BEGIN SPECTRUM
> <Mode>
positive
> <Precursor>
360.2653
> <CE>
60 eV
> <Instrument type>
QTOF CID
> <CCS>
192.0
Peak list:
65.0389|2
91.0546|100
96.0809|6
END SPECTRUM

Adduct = [M+H]+
Formula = C21H33N3O2
Fragments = 96.0809 C6H10N+; 91.0546 C7H7+
Diagnostic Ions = 91.0546 = benzyl/tropylium
Smiles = CC(NC(=O)CNC(=O)CC(C)(C)C)C1CCN(Cc2ccccc2)C1
